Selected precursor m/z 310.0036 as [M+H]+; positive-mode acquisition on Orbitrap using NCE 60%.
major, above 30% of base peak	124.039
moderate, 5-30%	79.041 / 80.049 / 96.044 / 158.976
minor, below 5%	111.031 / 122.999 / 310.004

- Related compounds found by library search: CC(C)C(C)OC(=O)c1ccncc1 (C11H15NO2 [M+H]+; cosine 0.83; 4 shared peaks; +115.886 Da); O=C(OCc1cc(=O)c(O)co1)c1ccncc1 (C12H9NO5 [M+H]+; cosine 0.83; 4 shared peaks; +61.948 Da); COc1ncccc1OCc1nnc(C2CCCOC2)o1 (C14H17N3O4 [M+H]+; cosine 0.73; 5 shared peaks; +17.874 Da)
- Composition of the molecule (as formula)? C14H9Cl2NO3
- Structural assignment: O=C(COC(=O)c1ccncc1)c1ccc(Cl)c(Cl)c1
